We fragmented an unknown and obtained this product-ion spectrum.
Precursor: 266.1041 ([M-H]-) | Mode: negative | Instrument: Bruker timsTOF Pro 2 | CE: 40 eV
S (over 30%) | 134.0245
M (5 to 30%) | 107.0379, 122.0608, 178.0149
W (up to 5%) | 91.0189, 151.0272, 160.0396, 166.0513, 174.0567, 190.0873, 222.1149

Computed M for [M-H]-: 266.1041 + 1.0073 = 267.1114
15 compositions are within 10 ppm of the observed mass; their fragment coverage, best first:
C13H17NO5 +2.6 ppm, 100%
C11H14FN5O2 -6.7 ppm, 100%
C6H15ClFN9 -3.4 ppm, 84%
C12H18N3O2P -8.6 ppm, 84%
C14H13N5O -2.4 ppm, 83%
Tied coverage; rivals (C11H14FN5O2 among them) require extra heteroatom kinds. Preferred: C13H17NO5, +2.6 ppm, RDBE 6.
Fragment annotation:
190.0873 C11H12NO2-, loss of C2H4O3
178.0149 C8H4NO4-, loss of C5H12O
134.0245 C7H4NO2-, loss of C6H12O3
122.0608 C7H8NO-, loss of C6H8O4
107.0379 C6H5NO-, loss of C7H11O4
91.0189 C6H3O-, loss of C7H13NO4
Assigned: 2-methoxy-4-(2-methoxybutanamido)benzoic acid / C13H17NO5 / CCC(OC)C(=O)Nc1ccc(C(=O)O)c(OC)c1
